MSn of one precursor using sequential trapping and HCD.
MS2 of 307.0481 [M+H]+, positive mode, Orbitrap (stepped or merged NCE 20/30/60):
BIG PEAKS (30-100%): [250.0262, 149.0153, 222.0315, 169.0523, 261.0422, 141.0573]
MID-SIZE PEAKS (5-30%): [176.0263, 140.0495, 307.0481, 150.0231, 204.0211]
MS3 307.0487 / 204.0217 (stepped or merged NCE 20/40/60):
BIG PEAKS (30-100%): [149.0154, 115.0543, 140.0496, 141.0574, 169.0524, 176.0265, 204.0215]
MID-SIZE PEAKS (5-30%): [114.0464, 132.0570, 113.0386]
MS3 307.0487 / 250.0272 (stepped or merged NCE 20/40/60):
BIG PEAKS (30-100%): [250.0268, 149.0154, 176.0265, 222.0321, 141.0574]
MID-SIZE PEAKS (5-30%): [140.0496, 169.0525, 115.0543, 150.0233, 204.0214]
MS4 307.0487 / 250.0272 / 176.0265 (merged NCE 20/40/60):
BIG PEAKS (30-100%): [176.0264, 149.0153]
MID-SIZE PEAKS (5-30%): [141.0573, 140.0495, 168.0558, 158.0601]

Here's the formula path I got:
C14H12ClN2O4+, minus C3H5NO3 gives C11H7ClNO+
C14H12ClN2O4+, minus C2H3NO gives C12H9ClNO3+, minus C2H2O3 gives C10H7ClN+
{"formula": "C14H11ClN2O4", "name": "Vadadustat", "smiles": "n1cc(-c2cccc(Cl)c2)cc(O)c1C(=O)NCC(=O)O"}
